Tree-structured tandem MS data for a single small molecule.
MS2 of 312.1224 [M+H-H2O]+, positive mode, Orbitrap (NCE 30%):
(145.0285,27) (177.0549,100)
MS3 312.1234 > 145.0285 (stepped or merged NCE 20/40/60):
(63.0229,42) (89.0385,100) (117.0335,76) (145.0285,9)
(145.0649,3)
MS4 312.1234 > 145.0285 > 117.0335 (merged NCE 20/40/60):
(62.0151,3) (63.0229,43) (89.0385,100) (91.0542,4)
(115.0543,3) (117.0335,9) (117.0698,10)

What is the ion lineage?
C18H18NO4+ -(C9H13NO2)-> C9H5O2+ -(CO)-> C8H5O+
Question: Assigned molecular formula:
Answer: C18H19NO5
Question: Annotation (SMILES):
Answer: C(=O)(C=Cc1ccc(O)c(OC)c1)NCC(O)c1ccc(O)cc1
Question: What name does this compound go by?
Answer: N-trans-Feruloyloctopamine
Question: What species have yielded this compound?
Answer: Solanum melongena, Caroxylon tetrandrum and 3 more
